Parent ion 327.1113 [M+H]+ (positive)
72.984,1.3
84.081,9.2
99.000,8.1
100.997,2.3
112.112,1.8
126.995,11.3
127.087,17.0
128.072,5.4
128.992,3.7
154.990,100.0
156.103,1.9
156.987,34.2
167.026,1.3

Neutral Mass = 326.1033
Formula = C15H19ClN2O4
Fragments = 154.990 C7H4ClO2+, 127.087 C6H11N2O+, 126.995 C6H4ClO+
Rdbe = 7
Smiles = C1CC(NC(=O)c2ccc(O)c(Cl)c2)CCN1C(=O)OCC
Instrument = Bruker timsTOF Pro 2
Collision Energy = 40 eV
Ccs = 177.1
